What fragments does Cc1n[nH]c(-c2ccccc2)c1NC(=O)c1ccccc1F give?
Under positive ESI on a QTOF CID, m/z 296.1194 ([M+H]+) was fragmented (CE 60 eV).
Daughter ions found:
dominant [> 30 %] | 95.0296 / 123.0260
intermediate [5–30 %] | 74.0157 / 75.0235 / 127.0551 / 128.0618
minor [≤ 5 %] | 104.0499
Collision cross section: 170.9
